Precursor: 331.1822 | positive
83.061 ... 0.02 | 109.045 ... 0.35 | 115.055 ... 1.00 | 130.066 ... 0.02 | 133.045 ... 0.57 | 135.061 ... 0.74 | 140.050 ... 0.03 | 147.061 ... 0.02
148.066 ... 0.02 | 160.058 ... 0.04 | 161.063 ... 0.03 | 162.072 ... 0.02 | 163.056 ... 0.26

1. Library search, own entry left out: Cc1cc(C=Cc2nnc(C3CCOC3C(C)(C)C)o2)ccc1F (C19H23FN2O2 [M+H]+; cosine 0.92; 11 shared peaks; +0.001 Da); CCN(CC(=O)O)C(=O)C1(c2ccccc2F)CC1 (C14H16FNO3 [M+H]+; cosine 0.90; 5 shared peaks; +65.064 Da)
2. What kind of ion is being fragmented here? [M+H]+
3. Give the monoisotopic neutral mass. 330.1744
4. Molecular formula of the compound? C19H23FN2O2
5. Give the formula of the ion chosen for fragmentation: C19H24FN2O2+
6. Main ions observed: 135.061 C9H8F+, 133.045 C9H6F+, 109.045 C7H6F+
7. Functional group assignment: benzene ring, aryl fluoride
8. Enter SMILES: n1nc(C=C(C)c2ccccc2F)oc1C1CCOC1C(C)(C)C
9. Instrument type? Bruker timsTOF Pro 2
10. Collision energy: 60 eV
11. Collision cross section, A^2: 185.7
